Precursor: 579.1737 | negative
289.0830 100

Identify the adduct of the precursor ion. [2M-H]-
Exact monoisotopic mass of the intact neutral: 290.0903
Identify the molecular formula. C14H14N2O5
Which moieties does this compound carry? carboxylic acid; amide; nitrile; benzene ring; morpholine
Top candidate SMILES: C(=O)(O)C1CN(C(=O)COc2ccc(C#N)cc2)CCO1
MS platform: Bruker timsTOF Pro 2
Which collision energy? 20 eV
Collision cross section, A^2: 230.4
